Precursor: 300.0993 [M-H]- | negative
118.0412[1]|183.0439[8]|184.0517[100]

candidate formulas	C15H15N3O4 (+1.1 ppm), C8H21ClN5O3P (-1.6 ppm), C8H12F5N7 (-2.8 ppm), C12H22ClF2NOS (-4.3 ppm), C9H16N7O3P (+4.5 ppm); 18 CHNOPSFCl formulas within 5 ppm
formula	C15H15N3O4
smiles	COCCCn1c(C(=O)O)cc2c(=O)n3ccccc3nc21
instrument	Orbitrap ID-X
collision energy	NCE 60%
